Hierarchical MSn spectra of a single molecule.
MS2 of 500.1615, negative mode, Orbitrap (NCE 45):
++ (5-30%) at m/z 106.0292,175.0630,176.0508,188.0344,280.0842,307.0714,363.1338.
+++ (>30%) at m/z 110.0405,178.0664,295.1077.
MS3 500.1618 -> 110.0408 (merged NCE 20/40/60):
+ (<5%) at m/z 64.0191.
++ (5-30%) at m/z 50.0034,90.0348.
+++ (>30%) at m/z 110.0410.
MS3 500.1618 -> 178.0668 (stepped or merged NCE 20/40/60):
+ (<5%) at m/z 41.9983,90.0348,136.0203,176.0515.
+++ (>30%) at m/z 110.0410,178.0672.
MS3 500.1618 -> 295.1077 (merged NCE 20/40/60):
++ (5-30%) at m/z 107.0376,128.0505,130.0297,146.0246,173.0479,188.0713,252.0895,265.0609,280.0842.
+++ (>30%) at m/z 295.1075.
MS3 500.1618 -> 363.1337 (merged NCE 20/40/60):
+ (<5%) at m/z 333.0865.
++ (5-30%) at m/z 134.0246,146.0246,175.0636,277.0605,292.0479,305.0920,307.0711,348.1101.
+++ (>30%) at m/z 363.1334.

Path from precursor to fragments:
C28H23FN3O5- -(C22H18N2O5)-> C6H5FN-
C28H23FN3O5- -(C18H14N2O4)-> C10H9FNO-
C28H23FN3O5- -(C11H8FNO2)-> C17H15N2O3-
C28H23FN3O5- -(C7H4FNO)-> C21H19N2O4-
1. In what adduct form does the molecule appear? [M-H]-
2. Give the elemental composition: C28H24FN3O5
3. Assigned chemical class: Ethers
4. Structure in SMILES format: COc1cc2nccc(Oc3ccc(NC(=O)C4(C(=O)Nc5ccc(F)cc5)CC4)cc3)c2cc1OC
5. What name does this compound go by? Cabozantinib
